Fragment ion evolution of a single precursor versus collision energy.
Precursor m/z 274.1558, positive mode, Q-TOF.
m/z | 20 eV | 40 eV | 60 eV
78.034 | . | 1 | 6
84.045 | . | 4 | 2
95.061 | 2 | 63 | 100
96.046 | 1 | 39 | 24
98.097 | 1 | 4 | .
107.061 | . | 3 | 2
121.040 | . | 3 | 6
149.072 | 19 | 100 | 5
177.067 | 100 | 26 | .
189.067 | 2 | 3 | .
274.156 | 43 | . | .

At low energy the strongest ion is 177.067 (C9H9N2O2+), but at high energy 95.061 (C5H7N2+) outgrows it.
How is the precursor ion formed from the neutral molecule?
[M+H]+
Which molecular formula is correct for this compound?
C15H19N3O2
SMILES:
O=C(Nc1ccncc1)C1CC(=O)N(C2CCCC2)C1
